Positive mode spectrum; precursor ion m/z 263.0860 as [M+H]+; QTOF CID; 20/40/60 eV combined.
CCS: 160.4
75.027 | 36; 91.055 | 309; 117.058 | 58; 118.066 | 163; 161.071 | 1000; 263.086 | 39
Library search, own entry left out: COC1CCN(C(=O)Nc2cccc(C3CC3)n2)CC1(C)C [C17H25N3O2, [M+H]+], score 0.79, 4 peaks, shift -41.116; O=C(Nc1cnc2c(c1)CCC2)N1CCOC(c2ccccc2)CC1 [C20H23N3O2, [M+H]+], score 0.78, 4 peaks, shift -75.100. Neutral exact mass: 262.0776. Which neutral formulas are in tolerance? C13H11F5 (+2.4 ppm), C13H14N2O2S (+4.3 ppm), C6H14F3N4O2P (-7.3 ppm); 32 CHNOPSFCl formulas within 10 ppm. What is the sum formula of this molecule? C13H14N2O2S. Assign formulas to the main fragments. 161.071 C9H9N2O+; 118.066 C8H8N+; 117.058 C8H7N+; 75.027 C3H7S+. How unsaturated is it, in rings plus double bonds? 8. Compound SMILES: CSCCC(=O)Nc1nc(-c2ccccc2)co1.
